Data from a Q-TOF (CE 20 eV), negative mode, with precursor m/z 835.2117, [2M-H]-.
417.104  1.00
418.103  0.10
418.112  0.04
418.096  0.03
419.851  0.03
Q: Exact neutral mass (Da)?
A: 418.1087
Q: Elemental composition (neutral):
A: C17H18F4N4O2S
